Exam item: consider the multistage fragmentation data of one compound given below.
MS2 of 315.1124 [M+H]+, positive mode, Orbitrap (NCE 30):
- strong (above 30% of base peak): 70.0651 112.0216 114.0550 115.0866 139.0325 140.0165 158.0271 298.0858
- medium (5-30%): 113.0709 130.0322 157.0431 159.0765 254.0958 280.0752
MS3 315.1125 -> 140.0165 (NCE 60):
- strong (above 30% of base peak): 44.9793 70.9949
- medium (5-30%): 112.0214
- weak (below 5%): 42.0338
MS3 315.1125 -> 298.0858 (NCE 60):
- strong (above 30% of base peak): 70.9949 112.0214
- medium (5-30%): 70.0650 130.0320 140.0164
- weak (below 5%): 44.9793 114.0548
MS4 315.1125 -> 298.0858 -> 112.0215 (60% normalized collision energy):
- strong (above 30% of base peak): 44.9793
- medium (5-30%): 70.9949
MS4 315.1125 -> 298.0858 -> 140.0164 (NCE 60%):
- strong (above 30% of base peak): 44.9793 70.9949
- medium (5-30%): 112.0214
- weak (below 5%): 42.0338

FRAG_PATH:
C12H19N4O4S+ -(C6H13N3O3)-> C6H6NOS+
C12H19N4O4S+ -(H3N)-> C12H16N3O4S+ -(C7H10N2O4)-> C5H6NS+
C12H19N4O4S+ -(H3N)-> C12H16N3O4S+ -(C6H10N2O3)-> C6H6NOS+
Formula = C12H18N4O4S
Smiles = Cc1nc(CC(=O)NC(CCCNC(N)=O)C(=O)O)cs1
